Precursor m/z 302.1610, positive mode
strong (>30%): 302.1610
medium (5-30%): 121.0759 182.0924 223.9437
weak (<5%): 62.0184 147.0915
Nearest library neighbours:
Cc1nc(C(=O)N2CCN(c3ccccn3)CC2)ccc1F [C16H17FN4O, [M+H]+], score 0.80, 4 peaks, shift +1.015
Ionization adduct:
[M+H]+
Formulas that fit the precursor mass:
C15H19N5O2 (-0.5 ppm), C7H21ClFN9O (-1.5 ppm), C12H23ClF3N3 (+1.5 ppm), C10H20ClN9 (+2.3 ppm), C9H25Cl2N7 (-3.7 ppm); 12 CHNOPSFCl formulas within 5 ppm
Best-fit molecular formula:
C15H19N5O2
Best-matching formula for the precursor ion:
C15H20N5O2+
Suggested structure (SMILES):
c1c(COC)[nH]c(N2CCN(c3ccccn3)CC2)nc1=O
Instrument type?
Orbitrap ID-X
CE:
NCE 20%
